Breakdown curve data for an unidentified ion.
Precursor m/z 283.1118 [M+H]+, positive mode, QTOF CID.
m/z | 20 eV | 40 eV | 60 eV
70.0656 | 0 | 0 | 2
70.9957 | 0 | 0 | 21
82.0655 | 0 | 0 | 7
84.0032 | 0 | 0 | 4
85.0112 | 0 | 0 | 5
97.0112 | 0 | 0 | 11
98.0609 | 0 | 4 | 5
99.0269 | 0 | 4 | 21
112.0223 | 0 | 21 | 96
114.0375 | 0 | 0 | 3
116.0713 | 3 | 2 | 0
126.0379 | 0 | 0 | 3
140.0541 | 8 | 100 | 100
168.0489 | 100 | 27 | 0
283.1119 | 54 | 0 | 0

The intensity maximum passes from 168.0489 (C8H10NOS+) at low energy to 140.0541 (C7H10NS+) at high energy.
- Label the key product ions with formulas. 168.0489 C8H10NOS+; 140.0541 C7H10NS+; 112.0223 C5H6NS+; 97.0112 C5H5S+
- Which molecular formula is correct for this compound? C13H18N2O3S
- SMILES: Cc1nc(CCCC(=O)N2CCC(C(=O)O)C2)cs1
